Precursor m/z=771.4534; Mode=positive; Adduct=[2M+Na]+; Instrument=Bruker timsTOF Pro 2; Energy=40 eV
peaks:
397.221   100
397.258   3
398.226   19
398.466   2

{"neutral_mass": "374.2318", "formula": "C20H30N4O3", "precursor_ion": "C40H60N8NaO6+"}
